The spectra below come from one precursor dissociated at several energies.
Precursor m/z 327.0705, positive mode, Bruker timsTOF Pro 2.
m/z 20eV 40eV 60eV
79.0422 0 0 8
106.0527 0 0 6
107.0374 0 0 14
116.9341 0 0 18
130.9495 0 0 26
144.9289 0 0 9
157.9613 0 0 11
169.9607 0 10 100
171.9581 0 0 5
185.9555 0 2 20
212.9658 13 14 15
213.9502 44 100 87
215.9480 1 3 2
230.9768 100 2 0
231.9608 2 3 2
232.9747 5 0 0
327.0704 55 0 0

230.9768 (C7H8BrN2O2+) dominates at low energy and 169.9607 (C6H5BrN+) at high energy.
{"adduct": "[M+H]+", "fragments": "230.9768 C7H8BrN2O2+; 213.9502 C7H5BrNO2+; 212.9658 C7H6BrN2O+; 185.9555 C6H5BrNO+; 169.9607 C6H5BrN+; 157.9613 C5H5BrN+; 107.0374 C6H5NO+", "formula": "C14H19BrN2O2", "smiles": "Cn1cc(Br)c(=O)c(C(=O)NC2CCCCCC2)c1"}
